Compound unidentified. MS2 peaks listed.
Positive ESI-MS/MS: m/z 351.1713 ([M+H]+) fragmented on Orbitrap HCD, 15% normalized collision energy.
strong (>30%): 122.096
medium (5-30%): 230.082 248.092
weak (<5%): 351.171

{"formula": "C21H22N2O3", "name": "Paquinimod", "smiles": "CCc1cccc2c1c(O)c(C(=O)N(CC)c1ccccc1)c(=O)n2C"}
